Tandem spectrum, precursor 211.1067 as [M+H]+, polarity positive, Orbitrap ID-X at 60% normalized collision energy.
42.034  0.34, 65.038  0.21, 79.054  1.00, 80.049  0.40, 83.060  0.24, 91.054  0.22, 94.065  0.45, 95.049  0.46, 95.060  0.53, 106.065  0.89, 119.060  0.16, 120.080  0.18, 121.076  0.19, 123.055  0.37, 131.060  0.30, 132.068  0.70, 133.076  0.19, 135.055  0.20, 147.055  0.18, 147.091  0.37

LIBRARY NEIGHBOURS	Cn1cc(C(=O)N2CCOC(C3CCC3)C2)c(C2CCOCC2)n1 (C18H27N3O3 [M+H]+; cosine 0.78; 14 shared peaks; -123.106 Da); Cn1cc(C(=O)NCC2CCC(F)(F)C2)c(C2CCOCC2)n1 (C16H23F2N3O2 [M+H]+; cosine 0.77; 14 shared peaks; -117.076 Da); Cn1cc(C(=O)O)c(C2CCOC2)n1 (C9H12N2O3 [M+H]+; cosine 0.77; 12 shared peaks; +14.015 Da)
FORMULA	C10H14N2O3
PRECURSOR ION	C10H15N2O3+
GROUPS	carboxylic acid; pyrazole
SMILES	Cn1cc(C(=O)O)c(C2CCOCC2)n1
